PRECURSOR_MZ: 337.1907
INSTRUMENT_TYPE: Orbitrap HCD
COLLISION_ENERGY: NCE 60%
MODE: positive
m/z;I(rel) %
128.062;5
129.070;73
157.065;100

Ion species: [M+H]+. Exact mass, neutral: 336.1838. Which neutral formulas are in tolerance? C21H24N2O2 (-1.1 ppm), C13H26ClFN6O (-1.9 ppm), C16H27F3N2S (-3.8 ppm), C14H29FN4S2 (+4.9 ppm); 16 CHNOPSFCl formulas within 5 ppm. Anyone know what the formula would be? C21H24N2O2. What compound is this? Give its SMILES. CC(C)Oc1ccc2ccccc2c1CNCCOc1ccccn1.
